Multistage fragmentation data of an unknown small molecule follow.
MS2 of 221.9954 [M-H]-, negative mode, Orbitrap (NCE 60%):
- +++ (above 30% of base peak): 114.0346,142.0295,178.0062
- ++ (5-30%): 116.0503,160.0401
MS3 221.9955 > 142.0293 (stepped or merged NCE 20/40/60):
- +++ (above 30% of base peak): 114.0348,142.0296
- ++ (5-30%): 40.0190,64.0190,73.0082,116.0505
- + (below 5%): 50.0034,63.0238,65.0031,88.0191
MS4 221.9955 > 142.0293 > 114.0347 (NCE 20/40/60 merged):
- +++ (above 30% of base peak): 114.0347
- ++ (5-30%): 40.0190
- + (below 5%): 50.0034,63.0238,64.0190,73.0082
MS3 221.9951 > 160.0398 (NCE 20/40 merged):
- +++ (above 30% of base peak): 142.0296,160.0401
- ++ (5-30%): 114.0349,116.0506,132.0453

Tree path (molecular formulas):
C10H5ClNO3- -(CHClO2)-> C9H4NO- -(CO)-> C8H4N-
Question: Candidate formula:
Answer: C10H6ClNO3
Question: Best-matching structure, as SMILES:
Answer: O=C(O)c1c[nH]c2ccc(Cl)cc2c1=O
